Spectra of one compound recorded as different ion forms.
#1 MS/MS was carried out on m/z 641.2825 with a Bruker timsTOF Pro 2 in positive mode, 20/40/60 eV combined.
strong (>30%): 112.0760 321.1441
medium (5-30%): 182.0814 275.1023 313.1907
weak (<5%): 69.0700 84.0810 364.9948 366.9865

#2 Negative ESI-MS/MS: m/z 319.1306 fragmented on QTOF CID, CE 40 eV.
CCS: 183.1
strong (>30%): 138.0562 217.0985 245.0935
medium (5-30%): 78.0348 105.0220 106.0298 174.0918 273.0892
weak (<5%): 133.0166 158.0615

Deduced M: 320.1376 from 641.2825 as [2M+H]+, 320.1379 from 319.1306 as [M-H]-.
{"formula": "C16H20N2O5", "fragments": "from the [M-H]- precursor, 273.0892 C14H13N2O4-; 245.0935 C13H13N2O3-; 217.0985 C12H13N2O2-; 138.0562 C7H8NO2-; 106.0298 C6H4NO-", "smiles": "CCOC(=O)c1cc(NC(=O)C2CCCCC(=O)N2)ccc1O", "name": "ethyl 2-hydroxy-5-(7-oxoazepane-2-amido)benzoate"}
